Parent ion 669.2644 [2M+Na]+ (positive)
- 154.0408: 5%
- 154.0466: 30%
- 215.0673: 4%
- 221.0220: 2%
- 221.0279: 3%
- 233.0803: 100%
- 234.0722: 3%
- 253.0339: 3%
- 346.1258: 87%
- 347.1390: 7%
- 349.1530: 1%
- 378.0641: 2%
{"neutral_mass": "323.1369", "formula": "C16H21NO6", "name": "4-[3-(3,4-dimethoxyphenyl)propanoyl]morpholine-3-carboxylic acid", "smiles": "COc1ccc(CCC(=O)N2CCOCC2C(=O)O)cc1OC", "instrument": "Bruker timsTOF Pro 2", "collision_energy": "60 eV", "ccs": "230.3"}
